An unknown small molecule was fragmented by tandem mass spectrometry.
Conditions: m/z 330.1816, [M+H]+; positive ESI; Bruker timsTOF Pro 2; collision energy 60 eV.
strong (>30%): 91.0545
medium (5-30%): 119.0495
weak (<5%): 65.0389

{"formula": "C18H23N3O3", "name": "N-(2-{[3-(butan-2-yl)-1,2-oxazol-5-yl]formamido}ethyl)-3-methylbenzamide", "smiles": "CCC(C)c1cc(C(=O)NCCNC(=O)c2cccc(C)c2)on1"}
